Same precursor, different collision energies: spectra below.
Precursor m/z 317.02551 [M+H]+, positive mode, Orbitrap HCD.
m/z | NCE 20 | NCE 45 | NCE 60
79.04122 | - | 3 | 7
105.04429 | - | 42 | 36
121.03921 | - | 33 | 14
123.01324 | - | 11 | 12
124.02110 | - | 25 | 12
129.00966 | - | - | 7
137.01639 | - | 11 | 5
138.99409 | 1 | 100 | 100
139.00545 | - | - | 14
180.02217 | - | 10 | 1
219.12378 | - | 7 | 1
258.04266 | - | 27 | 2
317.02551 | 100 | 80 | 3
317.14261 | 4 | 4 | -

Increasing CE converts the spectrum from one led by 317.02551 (C14H10ClN4OS+) to one led by 138.99409 (C7H4ClO+).
FRAGMENTS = 138.99409 C7H4ClO+
FORMULA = C14H9ClN4OS
SMILES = O=C(Nc1nnc(-c2cccnc2)s1)c1ccc(Cl)cc1
